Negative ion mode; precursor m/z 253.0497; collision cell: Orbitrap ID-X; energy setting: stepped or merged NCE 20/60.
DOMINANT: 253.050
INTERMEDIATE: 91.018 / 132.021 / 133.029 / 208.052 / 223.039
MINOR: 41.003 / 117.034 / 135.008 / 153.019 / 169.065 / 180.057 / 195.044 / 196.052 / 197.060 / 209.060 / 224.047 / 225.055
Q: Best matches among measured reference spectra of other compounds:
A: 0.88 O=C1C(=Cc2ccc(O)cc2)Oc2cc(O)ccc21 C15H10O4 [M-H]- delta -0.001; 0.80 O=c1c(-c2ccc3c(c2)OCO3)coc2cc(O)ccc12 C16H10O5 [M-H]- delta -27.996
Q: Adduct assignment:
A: [M-H]-
Q: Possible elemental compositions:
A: C10H10F4O3 (+1.5 ppm), C15H10O4 (-3.7 ppm), C9H15ClO6 (+5.0 ppm); 17 CHNOPSFCl formulas within 5 ppm
Q: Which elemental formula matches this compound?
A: C15H10O4
Q: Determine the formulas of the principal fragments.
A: 208.052 C14H8O2-; 133.029 C8H5O2-; 132.021 C8H4O2-; 91.018 C6H3O-
Q: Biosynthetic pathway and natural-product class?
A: Shikimates and Phenylpropanoids; Isoflavonoids; Isoflavones
Q: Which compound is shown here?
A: daidzein
Q: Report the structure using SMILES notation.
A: O=c1c(-c2ccc(O)cc2)coc2cc(O)ccc12
Q: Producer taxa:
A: Glycine max, Trifolium pratense, Pueraria montana, Cullen corylifolium and 59 more
